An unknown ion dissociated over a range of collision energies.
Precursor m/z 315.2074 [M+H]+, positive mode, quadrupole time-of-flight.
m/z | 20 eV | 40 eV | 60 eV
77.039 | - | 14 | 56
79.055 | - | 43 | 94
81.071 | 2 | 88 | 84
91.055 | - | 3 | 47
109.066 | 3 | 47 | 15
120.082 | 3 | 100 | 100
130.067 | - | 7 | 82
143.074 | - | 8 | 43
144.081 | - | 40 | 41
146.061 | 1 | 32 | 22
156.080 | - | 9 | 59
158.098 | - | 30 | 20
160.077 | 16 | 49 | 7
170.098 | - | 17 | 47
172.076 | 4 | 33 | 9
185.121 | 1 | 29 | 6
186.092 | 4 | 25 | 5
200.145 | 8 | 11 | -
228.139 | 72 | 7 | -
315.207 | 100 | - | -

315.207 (C19H27N2O2+) rules the low-energy spectrum, and 120.082 (C8H10N+) rules the high-energy one.
- Neutral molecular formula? C19H26N2O2
- Which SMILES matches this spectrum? Cc1ccc(CN2CCOCC2)cc1NC(=O)C1CC2(CC2)C1
- Best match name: N-{2-methyl-5-[(morpholin-4-yl)methyl]phenyl}spiro[2.3]hexane-5-carboxamide
